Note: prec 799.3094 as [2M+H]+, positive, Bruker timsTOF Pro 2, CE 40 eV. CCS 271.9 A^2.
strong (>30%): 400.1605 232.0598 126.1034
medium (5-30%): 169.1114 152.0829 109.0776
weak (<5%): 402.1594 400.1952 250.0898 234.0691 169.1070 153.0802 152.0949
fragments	400.1605 C20H23FN5OS+; 126.1034 C6H12N3+
formula	C20H22FN5OS
smiles	n1c(-c2ccc(F)cc2)sc2c1CCCC2NC(=O)NC(C)c1nccn1C
